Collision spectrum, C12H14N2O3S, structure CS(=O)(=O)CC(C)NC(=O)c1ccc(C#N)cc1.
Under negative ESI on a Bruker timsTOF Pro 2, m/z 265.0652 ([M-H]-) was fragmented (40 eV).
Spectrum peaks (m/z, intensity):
63.9631   58 O2S-, 77.9785   23 CH2O2S-, 78.9863   100 CH3O2S-, 93.0021   84 C2H5O2S-, 102.0349   9 C7H4N-
CCS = 159.2
